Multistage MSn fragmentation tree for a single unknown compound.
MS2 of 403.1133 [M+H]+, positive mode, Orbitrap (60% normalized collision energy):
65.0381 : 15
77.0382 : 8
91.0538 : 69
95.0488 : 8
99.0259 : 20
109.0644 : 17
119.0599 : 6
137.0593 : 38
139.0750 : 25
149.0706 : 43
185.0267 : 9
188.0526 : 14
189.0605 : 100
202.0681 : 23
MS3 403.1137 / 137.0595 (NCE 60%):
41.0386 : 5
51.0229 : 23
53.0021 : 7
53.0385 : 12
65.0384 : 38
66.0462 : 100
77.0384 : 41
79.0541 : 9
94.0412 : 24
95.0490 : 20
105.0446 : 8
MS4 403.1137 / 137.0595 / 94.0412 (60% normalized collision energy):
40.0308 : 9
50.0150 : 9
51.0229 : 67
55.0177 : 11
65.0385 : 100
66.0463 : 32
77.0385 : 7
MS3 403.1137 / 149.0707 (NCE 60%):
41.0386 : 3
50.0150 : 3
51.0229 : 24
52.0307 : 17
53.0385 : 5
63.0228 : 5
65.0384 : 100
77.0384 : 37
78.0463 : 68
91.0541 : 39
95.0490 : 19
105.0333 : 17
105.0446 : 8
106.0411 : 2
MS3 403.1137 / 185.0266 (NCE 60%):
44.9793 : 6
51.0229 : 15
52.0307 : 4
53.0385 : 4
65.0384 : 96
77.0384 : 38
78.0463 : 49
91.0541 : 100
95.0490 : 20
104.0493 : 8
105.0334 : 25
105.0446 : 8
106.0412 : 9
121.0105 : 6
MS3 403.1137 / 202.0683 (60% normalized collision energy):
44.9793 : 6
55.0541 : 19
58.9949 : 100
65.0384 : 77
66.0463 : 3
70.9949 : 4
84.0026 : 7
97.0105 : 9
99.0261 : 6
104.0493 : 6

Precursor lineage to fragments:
C20H23N2O3S2+, minus C12H14N2S gives C8H9O3S+
C20H23N2O3S2+, minus C8H11NO3S gives C12H12NS+
{"formula": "C20H22N2O3S2", "smiles": "COc1ccc(S(=O)(=O)NCCc2sc(-c3ccccc3)nc2C)cc1C"}
